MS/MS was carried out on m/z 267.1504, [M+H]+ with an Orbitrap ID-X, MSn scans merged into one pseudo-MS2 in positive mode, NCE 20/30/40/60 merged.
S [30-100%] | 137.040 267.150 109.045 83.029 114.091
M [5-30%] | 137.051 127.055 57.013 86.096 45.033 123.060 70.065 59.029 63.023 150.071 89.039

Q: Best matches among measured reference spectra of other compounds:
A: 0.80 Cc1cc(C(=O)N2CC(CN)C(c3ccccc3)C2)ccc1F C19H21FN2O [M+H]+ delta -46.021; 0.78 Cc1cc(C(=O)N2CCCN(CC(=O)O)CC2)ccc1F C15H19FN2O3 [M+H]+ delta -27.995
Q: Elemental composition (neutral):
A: C14H19FN2O2
Q: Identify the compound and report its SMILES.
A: Cc1cc(C(=O)NCC2CN(C)CCO2)ccc1F
